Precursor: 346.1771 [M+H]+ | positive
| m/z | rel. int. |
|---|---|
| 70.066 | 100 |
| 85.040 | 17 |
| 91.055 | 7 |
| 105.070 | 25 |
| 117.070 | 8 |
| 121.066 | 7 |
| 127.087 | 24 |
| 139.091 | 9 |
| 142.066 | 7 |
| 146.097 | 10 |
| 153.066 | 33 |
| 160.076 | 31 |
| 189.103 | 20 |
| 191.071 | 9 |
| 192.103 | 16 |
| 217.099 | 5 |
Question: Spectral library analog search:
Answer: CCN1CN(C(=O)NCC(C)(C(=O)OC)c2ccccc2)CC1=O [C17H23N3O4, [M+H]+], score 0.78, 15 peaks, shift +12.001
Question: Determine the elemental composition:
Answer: C18H23N3O4
Question: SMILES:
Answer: O=C1CN(C(=O)NCC(C)(C(=O)OC)c2ccccc2)CN1C1CC1
Question: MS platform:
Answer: Bruker timsTOF Pro 2
Question: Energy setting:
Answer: 40 eV
Question: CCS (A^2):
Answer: 184.4
